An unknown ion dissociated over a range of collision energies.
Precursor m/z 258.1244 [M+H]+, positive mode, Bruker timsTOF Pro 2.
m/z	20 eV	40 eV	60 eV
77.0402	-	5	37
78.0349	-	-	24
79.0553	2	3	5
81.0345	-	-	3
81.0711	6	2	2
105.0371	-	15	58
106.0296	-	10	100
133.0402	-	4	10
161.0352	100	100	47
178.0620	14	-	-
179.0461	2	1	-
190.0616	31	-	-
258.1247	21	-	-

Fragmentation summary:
190.0616 C9H8N3O2+; 178.0620 C8H8N3O2+; 161.0352 C8H5N2O2+; 133.0402 C7H5N2O+; 78.0349 C5H4N+; 77.0402 C6H5+
MolecularFormula:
C14H15N3O2
Predicted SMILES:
O=C(c1cc(-c2ccco2)[nH]n1)N1CCC2CC2C1
